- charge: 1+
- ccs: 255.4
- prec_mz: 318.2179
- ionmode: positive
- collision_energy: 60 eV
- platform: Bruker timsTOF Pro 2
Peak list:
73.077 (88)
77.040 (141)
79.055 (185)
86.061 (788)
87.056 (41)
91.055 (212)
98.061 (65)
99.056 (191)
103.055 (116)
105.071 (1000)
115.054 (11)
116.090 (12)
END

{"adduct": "[M+H]+", "formula": "C18H27N3O2", "smiles": "CCC(NC(=O)N1CCNC(=O)CC1)C(C)(C)c1ccccc1"}
